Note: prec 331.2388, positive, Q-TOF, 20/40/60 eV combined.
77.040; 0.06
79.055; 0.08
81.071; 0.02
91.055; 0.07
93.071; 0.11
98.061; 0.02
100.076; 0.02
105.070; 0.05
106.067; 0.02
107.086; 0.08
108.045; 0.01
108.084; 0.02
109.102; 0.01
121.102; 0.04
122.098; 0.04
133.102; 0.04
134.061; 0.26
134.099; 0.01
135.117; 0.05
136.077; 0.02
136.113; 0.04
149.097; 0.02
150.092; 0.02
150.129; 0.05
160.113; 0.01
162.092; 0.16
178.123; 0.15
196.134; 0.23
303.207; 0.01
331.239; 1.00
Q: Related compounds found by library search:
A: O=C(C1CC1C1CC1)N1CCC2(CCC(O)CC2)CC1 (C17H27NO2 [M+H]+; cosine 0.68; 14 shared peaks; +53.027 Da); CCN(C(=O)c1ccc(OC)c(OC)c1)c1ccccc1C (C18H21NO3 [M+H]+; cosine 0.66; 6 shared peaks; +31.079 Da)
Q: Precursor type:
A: [M+H]+
Q: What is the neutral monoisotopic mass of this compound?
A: 330.2307
Q: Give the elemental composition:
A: C20H30N2O2
Q: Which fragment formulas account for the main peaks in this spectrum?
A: 196.134 C11H18NO2+; 178.123 C11H16NO+; 162.092 C10H12NO+; 134.061 C8H8NO+; 107.086 C8H11+; 93.071 C7H9+; 91.055 C7H7+; 79.055 C6H7+
Q: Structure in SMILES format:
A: Cn1ccc(C(=O)N2CCC3(CCC(O)CC3)CC2)c1C1CCC1
